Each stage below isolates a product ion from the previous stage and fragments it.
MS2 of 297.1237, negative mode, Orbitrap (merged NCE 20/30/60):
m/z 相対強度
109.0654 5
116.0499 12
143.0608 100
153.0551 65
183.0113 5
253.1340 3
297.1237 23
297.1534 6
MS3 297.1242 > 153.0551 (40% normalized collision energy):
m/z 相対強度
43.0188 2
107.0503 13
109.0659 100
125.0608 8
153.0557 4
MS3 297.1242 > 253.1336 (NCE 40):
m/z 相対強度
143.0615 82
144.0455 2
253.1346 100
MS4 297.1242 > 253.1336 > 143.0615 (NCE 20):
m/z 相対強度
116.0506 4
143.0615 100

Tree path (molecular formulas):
C17H17N2O3- -(C9H8N2)-> C8H9O3-
C17H17N2O3- -(CO2)-> C16H17N2O- -(C7H10O)-> C9H7N2-
In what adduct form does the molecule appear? [M-H]-. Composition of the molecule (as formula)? C17H18N2O3. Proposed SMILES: O=C(O)C1CCCCC1C(=O)Nc1cnc2ccccc2c1.
